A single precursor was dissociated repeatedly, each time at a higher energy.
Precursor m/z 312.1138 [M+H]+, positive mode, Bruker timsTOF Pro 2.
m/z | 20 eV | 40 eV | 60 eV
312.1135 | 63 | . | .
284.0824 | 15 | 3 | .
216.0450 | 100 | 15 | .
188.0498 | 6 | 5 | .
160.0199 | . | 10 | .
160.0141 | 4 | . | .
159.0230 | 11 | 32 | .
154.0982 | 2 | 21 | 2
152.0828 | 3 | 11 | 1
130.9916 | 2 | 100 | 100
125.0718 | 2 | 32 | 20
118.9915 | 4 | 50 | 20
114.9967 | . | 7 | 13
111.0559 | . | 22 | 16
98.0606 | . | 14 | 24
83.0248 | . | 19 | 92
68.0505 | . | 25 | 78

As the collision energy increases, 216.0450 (C7H10N3O3S+) gives way to 130.9916 (C3H3N2O2S+) as the dominant ion.
1. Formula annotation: C12H17N5O3S
2. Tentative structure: CCn1nccc1S(=O)(=O)N1CCC(c2nc(C)no2)C1
